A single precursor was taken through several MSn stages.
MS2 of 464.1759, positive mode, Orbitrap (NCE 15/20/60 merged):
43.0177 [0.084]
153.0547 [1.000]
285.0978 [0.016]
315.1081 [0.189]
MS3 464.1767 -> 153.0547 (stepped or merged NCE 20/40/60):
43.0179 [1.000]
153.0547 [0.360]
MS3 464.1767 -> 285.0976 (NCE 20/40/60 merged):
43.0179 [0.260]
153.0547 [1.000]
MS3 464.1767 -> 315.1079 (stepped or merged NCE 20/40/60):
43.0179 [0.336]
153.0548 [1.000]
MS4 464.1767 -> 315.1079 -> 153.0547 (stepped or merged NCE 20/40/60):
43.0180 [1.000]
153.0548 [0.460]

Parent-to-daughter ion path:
C19H30NO12+ -(C11H21NO9)-> C8H9O3+
C19H30NO12+ -(C6H13NO5)-> C13H17O7+
C19H30NO12+ -(C5H11NO4)-> C14H19O8+ -(C6H10O5)-> C8H9O3+
ADDUCT: [M+NH4]+
FORMULA: C19H26O12
CLASS: Organooxygen compounds / Carbohydrates and carbohydrate conjugates
SMILES: CC(=O)c1ccc(OC2OCC(O)C(O)C2OC2(CO)OC(CO)C(O)C2O)c(O)c1
